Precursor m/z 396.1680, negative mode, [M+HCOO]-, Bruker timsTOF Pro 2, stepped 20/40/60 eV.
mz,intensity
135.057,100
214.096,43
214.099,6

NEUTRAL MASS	351.1695
FORMULA	C19H21N5O2
PRECURSOR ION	C20H22N5O4-
NAME	1-benzyl-N-[(1S,2R,3R)-3-hydroxy-2-(1H-pyrazol-1-yl)cyclobutyl]-5-methyl-1H-pyrazole-4-carboxamide
SMILES	Cc1c(C(=O)NC2CC(O)C2n2cccn2)cnn1Cc1ccccc1
